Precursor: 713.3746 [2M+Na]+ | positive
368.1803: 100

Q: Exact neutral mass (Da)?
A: 345.1913
Q: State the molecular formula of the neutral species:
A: C16H23N7O2
Q: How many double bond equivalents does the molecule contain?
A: 9
Q: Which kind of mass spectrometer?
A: Bruker timsTOF Pro 2
Q: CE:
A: 20 eV
Q: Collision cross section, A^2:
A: 268.5
